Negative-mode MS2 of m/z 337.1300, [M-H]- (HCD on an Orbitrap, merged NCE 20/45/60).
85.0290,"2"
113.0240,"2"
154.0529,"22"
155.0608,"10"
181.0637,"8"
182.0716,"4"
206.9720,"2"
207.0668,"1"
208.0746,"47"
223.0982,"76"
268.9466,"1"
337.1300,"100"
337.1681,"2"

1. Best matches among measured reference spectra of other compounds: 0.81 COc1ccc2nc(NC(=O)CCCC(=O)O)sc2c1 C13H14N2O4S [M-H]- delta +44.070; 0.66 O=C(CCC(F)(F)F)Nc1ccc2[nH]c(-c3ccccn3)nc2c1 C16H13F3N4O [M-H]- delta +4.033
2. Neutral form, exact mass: 338.1379
3. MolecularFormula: C18H18N4O3
4. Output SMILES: Cc1nn(-c2ccccc2)c2ncc(NC(=O)C3(O)CCOC3)cc12
